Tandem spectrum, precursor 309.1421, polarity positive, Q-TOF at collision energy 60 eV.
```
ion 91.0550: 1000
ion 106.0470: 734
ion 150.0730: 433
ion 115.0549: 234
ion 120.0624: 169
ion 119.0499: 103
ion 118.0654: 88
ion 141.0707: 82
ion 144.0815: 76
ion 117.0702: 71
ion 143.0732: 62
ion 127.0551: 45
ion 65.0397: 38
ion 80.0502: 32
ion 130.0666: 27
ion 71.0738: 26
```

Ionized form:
[M+H]+
Candidate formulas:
C19H20N2S (+0.3 ppm), C8H20ClF3N6O (+2.9 ppm), C16H18F2N2O2 (+3.9 ppm); 34 CHNOPSFCl formulas within 10 ppm
Predicted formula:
C16H18F2N2O2
Annotated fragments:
150.0730 C6H10F2NO+, 143.0732 C10H9N+, 120.0624 C5H8F2N+, 118.0654 C8H8N+, 115.0549 C6H8FO+, 106.0470 C4H6F2N+, 91.0550 C4H8FO+
SMILES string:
c1(-c2ccc(C)cc2)cc(CN2CCOCC(F)(F)C2)on1
